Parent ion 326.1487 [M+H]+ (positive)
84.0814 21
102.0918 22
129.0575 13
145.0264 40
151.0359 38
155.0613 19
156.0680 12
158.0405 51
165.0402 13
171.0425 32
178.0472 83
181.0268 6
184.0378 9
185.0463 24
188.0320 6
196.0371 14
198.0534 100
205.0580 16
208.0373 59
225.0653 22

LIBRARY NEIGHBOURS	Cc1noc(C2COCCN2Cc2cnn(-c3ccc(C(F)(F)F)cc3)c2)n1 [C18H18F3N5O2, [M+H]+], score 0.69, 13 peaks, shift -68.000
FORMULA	C16H18F3N3O
PRECURSOR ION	C16H19F3N3O+
SMILES	OC1CCC(NCc2c[nH]nc2-c2ccc(C(F)(F)F)cc2)C1
INSTRUMENT	Bruker timsTOF Pro 2
COLLISION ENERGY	60 eV
